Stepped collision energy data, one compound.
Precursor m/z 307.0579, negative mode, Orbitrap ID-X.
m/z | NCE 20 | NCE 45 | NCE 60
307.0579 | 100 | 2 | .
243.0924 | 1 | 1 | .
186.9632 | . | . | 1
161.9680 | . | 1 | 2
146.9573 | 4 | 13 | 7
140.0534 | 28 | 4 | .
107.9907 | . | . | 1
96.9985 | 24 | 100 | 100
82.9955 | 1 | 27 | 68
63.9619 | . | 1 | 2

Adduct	[M-H]-
Formula	C14H16N2O2S2
Smiles	CCCN=C(NS(=O)(=O)c1cccs1)c1ccccc1
Name	N-[phenyl(propylamino)methylene]-2-thiophenesulfonamide
